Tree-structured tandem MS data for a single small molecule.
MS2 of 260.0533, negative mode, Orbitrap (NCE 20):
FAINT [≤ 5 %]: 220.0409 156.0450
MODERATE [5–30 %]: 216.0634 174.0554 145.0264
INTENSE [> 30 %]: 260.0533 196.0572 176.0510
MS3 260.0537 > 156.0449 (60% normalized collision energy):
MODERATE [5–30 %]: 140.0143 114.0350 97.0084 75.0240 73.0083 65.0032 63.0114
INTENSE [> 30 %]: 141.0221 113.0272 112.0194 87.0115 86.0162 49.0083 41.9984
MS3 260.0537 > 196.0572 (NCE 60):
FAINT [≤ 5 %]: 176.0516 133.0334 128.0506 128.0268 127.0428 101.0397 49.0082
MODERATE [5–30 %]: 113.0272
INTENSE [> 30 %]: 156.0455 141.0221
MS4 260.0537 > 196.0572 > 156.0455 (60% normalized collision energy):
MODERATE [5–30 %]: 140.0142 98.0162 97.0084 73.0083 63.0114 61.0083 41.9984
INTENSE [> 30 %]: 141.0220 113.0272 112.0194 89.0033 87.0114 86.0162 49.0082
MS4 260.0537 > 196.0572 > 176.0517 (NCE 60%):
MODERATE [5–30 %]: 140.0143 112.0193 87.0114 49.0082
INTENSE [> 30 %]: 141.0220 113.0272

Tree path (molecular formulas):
C11H9F3NO3- -(CH3F3O2)-> C10H6NO-
C11H9F3NO3- -(CHFO2)-> C10H8F2NO- -(F2H2)-> C10H6NO-
C11H9F3NO3- -(CHFO2)-> C10H8F2NO- -(FH)-> C10H7FNO-
- Identify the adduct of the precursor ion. [M-H]-
- Elemental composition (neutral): C11H10F3NO3
- Structure, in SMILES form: CN(CC(=O)O)C(=O)c1cccc(C(F)(F)F)c1
